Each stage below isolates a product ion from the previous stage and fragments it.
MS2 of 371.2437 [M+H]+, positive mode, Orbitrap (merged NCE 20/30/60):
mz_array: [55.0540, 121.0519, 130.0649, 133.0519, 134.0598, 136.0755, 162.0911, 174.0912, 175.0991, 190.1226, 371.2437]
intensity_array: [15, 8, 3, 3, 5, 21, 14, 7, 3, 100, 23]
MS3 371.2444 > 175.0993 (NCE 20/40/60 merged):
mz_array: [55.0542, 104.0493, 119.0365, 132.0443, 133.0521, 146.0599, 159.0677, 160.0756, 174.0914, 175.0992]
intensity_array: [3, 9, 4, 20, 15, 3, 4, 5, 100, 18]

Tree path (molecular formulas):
C21H31N4O2+ -(C10H18N3O)-> C11H13NO+
{"formula": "C21H30N4O2", "name": "rac-(1R,2R)-2-{[1-(2-methoxyphenyl)piperidin-4-yl]amino}-4-[(1H-pyrazol-1-yl)methyl]cyclopentan-1-ol", "smiles": "COc1ccccc1N1CCC(NC2CC(Cn3cccn3)CC2O)CC1"}
